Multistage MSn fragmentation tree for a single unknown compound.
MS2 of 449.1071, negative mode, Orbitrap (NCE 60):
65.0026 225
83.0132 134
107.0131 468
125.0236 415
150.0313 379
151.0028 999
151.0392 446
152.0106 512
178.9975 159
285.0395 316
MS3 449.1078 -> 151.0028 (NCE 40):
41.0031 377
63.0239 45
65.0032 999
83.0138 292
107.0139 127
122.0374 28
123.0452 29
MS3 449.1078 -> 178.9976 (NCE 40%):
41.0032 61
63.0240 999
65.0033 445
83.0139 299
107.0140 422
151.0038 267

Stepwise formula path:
C21H21O11- -(C14H18O7)-> C7H3O4-
C21H21O11- -(C13H18O6)-> C8H3O5-
1. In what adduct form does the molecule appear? [M-H]-
2. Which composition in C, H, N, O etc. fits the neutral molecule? C21H22O11
3. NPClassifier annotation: Shikimates and Phenylpropanoids; Flavonoids; Dihydroflavonols
4. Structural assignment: CC1OC(OC2C(=O)c3c(O)cc(O)cc3OC2c2ccc(O)c(O)c2)C(O)C(O)C1O
